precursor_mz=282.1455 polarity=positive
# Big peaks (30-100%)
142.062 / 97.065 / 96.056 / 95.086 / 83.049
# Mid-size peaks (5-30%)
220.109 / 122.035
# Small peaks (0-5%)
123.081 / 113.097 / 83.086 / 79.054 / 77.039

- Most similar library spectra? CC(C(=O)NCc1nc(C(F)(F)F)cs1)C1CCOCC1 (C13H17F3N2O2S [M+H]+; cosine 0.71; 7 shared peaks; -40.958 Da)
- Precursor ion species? [M+H]+
- Candidate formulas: C13H19N3O4 (+2.4 ppm), C11H16FN7O (-6.4 ppm), C13H20ClN5 (-8.9 ppm); 17 CHNOPSFCl formulas within 10 ppm
- what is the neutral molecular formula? C13H19N3O4
- Interpreted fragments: 97.065 C6H9O+; 96.056 C4H6N3+; 83.049 C5H7O+
- functional_groups: carboxylic acid; amide; pyrazole
- Translate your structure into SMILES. CC(C(=O)Nc1ccn(CC(=O)O)n1)C1CCOCC1
- Instrument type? Bruker timsTOF Pro 2
- Energy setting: 40 eV
- Collision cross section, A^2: 170.6
